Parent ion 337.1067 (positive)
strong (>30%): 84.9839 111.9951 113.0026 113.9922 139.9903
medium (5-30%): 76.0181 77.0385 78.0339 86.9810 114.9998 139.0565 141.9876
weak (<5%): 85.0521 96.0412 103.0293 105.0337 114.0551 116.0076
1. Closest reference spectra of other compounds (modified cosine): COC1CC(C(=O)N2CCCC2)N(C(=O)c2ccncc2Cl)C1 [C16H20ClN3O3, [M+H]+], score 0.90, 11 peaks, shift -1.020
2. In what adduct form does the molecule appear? [M+H]+
3. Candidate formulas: C15H17ClN4O3 (+1.5 ppm), C15H19F3O3S (-3.8 ppm), C11H10F2N10O (-3.8 ppm), C15H17ClF4N2 (-6.6 ppm), C8H22ClN4O6P (+8.6 ppm); 92 CHNOPSFCl formulas within 10 ppm
4. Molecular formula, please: C15H17ClN4O3
5. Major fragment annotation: 139.9903 C6H3ClNO+; 111.9951 C5H3ClN+; 76.0181 C5H2N+
6. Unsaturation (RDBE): 9
7. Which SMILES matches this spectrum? CC(C)c1nnc(C2CN(C(=O)c3ccncc3Cl)CCO2)o1
8. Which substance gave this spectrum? 4-(3-chloropyridine-4-carbonyl)-2-[5-(propan-2-yl)-1,3,4-oxadiazol-2-yl]morpholine
9. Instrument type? Bruker timsTOF Pro 2
10. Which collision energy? 60 eV
11. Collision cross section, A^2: 179.7
